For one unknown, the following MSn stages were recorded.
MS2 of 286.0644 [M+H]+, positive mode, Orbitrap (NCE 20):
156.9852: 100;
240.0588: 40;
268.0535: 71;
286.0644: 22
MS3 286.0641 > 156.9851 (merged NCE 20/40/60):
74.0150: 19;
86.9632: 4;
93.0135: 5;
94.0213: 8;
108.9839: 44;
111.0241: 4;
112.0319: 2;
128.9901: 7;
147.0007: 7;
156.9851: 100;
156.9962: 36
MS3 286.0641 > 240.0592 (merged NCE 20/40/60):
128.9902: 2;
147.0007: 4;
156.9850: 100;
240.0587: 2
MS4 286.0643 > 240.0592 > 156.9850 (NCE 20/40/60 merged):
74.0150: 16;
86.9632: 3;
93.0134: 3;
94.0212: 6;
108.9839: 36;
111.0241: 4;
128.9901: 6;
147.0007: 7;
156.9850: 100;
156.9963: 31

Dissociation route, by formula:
C13H14ClFNO3+ -(C6H11NO2)-> C7H3ClFO+
C13H14ClFNO3+ -(CH2O2)-> C12H12ClFNO+ -(C5H9N)-> C7H3ClFO+
Anyone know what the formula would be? C13H13ClFNO3
Give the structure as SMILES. O=C(O)C1CCCN(C(=O)c2c(F)cccc2Cl)C1
Molecule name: 1-(2-chloro-6-fluorobenzoyl)piperidine-3-carboxylic acid
